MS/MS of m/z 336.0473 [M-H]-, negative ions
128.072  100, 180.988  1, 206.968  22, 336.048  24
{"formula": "C16H16ClNO3S", "fragments": "206.968 C10H4ClOS-; 128.072 C6H10NO2-", "groups": "carboxylic acid; amide; benzene ring; piperidine; thiophene; aryl chloride", "smiles": "O=C(O)C1CCN(C(=O)Cc2csc3ccc(Cl)cc23)CC1", "instrument": "Bruker timsTOF Pro 2", "collision_energy": "stepped 20/40/60 eV", "ccs": "186.1"}
